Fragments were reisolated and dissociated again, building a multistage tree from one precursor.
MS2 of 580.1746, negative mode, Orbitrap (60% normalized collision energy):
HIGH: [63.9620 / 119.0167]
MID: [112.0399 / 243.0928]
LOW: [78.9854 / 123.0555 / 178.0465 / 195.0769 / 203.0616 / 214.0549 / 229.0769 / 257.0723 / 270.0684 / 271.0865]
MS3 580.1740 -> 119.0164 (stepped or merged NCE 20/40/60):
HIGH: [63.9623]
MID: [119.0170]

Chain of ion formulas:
C24H30F4N3O7S- -(C20H23F4N3O5)-> C4H7O2S-
{"adduct": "[M+HCOO]-", "formula": "C23H29F4N3O5S", "smiles": "CCC(NC(=O)C(CS(=O)(=O)CC1CC1)NC(c1ccc(F)cc1)C(F)(F)F)C(=O)C(=O)NC1CC1"}
